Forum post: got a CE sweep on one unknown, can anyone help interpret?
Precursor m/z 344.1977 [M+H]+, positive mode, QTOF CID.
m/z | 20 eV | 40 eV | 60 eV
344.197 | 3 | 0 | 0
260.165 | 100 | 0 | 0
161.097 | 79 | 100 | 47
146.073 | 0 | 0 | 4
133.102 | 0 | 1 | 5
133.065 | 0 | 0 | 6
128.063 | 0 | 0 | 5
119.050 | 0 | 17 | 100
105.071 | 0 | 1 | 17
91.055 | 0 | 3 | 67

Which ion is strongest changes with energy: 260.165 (C16H22NO2+) at the low end, 119.050 (C8H7O+) at the high end.
{"fragments": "260.165 C16H22NO2+; 161.097 C11H13O+; 119.050 C8H7O+; 105.071 C8H9+; 91.055 C7H7+", "formula": "C19H25N3O3", "smiles": "COC1CC(c2nnc(C)o2)N(Cc2cccc3c2OC(C)(C)C3)C1"}
